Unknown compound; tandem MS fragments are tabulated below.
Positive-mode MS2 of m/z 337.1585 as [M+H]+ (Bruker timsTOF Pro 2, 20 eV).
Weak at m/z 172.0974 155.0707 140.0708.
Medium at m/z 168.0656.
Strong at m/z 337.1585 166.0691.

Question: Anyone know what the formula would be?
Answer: C17H24N2O3S
Question: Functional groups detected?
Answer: ester; amide; methoxy; thiazole
Question: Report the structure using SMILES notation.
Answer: COC(=O)C1CCCC1C(=O)NC1(c2nc(C)cs2)CCCC1
